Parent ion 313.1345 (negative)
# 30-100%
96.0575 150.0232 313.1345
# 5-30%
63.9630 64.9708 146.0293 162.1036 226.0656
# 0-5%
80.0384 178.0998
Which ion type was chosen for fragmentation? [M-H]-
Neutral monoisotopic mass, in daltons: 314.1413
What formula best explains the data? C13H22N4O3S
Key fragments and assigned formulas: 226.0656 C9H12N3O2S-, 162.1036 C9H12N3-, 150.0232 C4H8NO3S-, 96.0575 C4H6N3-, 64.9708 HO2S-
What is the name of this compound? 4-({1-[(1H-imidazol-2-yl)methyl]piperidin-3-yl}sulfonyl)morpholine
Candidate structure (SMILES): O=S(=O)(C1CCCN(Cc2ncc[nH]2)C1)N1CCOCC1
Instrument: Bruker timsTOF Pro 2
CE: stepped 20/40/60 eV
Collision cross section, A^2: 166.5
